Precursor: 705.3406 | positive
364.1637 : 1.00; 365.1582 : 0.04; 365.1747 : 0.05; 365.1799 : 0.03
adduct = [2M+Na]+
formula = C19H23N3O3
smiles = COCCN(Cc1ccccc1)C(=O)c1ccc(CNC(N)=O)cc1
instrument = Bruker timsTOF Pro 2
collision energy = 20/40/60 eV combined
